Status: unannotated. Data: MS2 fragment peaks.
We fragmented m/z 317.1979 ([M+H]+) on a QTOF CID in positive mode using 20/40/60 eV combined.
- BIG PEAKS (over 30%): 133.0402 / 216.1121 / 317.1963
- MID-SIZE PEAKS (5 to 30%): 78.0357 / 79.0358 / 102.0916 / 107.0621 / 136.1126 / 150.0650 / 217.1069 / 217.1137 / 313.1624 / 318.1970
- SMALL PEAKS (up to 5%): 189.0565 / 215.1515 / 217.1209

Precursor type [M+H]+; M(neutral) = 317.1979 - 1.0073 = 316.1906 Da.
A 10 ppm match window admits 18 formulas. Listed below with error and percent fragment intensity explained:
C17H24N4O2 +2.2 ppm, 80%
C12H25ClN8 +4.9 ppm, 57%
C10H21FN10O +7.1 ppm, 45%
C12H22F2N8 -9.3 ppm, 69%
Formula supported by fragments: C17H24N4O2, +2.2 ppm, RDBE 8.
Identify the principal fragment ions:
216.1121 C12H14N3O+, loss of C5H11NO
150.0650 C7H8N3O+, loss of C10H17NO
133.0402 C7H5N2O+, loss of C10H20N2O
102.0916 C5H12NO+, loss of C12H13N3O
78.0357 C5H4N+, loss of C12H21N3O2
Best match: COC1CCN(C2CCCC2NC(=O)c2ccc(C#N)n2C)C1 [C17H24N4O2]
